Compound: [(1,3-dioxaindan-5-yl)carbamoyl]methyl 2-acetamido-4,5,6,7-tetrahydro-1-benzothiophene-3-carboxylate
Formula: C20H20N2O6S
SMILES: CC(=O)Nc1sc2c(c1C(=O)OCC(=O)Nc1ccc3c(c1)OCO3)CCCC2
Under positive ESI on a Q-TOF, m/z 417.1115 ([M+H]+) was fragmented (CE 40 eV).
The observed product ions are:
- 180.0486|100 [C9H10NOS+]
- 222.0589|84 [C11H12NO2S+]
- 167.0854|7
- 196.0617|6 [C9H10NO4+]
- 148.0400|5 [C8H6NO2+]
- 182.0445|5 [C8H8NO4+]
- 138.0557|4 [C7H8NO2+]
- 223.0662|4 [C11H13NO2S+]
- 108.0442|4 [C6H6NO+]
- 224.0545|3 [C10H10NO5+]
- 197.0635|3 [C10H13O2S+]
- 204.0467|2 [C11H10NOS+]
CCS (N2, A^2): 199.2
